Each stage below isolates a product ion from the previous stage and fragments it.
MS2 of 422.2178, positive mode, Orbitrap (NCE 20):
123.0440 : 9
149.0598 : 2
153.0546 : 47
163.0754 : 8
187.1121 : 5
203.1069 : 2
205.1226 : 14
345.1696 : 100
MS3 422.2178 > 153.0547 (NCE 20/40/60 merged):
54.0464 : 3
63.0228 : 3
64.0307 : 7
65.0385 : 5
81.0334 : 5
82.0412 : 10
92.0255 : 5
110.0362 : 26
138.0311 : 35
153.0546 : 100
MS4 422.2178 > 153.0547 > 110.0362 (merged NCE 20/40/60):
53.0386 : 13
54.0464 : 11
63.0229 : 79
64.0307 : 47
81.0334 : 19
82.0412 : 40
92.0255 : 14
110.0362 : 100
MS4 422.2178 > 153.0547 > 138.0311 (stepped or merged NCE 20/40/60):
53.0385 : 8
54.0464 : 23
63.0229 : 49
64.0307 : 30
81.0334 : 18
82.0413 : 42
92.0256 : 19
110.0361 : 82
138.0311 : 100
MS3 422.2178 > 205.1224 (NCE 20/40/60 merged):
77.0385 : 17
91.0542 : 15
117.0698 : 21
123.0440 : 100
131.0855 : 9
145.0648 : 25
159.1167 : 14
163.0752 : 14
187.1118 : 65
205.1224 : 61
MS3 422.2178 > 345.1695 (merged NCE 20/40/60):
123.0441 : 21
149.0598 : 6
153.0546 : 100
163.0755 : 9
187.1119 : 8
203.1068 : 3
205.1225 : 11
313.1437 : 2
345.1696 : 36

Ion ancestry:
C22H32NO7+ -(C14H23NO4)-> C8H9O3+ -(C2H3O)-> C6H6O2+
C22H32NO7+ -(C14H23NO4)-> C8H9O3+ -(CH3)-> C7H6O3+
C22H32NO7+ -(C9H15NO5)-> C13H17O2+
C22H32NO7+ -(C2H7NO2)-> C20H25O5+
1. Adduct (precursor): [M+NH4]+
2. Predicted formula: C22H28O7
3. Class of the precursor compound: Phenylpropanoids and polyketides > Diarylheptanoids > Linear diarylheptanoids
4. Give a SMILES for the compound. COc1cc(CCC(CCCCc2ccc(O)c(O)c2)OC(C)=O)cc(O)c1O
5. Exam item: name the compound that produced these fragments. [1-(3,4-dihydroxy-5-methoxyphenyl)-7-(3,4-dihydroxyphenyl)heptan-3-yl] acetate
